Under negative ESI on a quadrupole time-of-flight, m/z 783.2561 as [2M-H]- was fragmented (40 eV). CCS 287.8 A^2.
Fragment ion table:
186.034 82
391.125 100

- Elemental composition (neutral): C18H21FN4O3S
- What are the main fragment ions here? 391.125 C18H20FN4O3S-
